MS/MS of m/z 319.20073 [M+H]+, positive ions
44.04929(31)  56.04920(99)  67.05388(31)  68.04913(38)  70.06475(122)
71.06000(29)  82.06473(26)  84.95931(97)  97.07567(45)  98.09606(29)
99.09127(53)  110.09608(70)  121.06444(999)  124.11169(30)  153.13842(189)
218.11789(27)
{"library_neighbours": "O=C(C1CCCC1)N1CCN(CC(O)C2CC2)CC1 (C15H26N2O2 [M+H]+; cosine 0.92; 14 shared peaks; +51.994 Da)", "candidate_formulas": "C13H27ClN6O (-0.1 ppm), C13H26F4N2O2 (+1.3 ppm), C18H29ClF2 (+2.7 ppm), C18H26N2O3 (-2.8 ppm), C11H26N8OS (-4.9 ppm); 10 CHNOPSFCl formulas within 5 ppm", "formula": "C18H26N2O3", "fragments": "153.13842 C9H17N2+; 121.06444 C8H9O+; 110.09608 C7H12N+; 70.06475 C4H8N+; 56.04920 C3H6N+", "rdbe": "7", "groups": "amide, alcohol, methoxy, tertiary amine, benzene ring, piperazine", "smiles": "C1CN(C(=O)Cc2ccc(OC)cc2)CCN1CC(O)C1CC1", "instrument": "Orbitrap ID-X", "collision_energy": "60% (normalized)"}
